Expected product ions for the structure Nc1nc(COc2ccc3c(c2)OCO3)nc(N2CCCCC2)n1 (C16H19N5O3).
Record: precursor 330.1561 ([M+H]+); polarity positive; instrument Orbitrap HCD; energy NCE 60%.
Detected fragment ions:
Intense [above 30% of base peak]: m/z 193.132 [C9H15N5+] 164.093 [C7H10N5+]
Moderate [5-30%]: m/z 178.108 [C8H12N5+] 165.100 [C7H11N5+] 151.085 [C6H9N5+] 150.077 [C6H8N5+] 125.069 [C4H7N5+] 84.080 [C5H10N+]
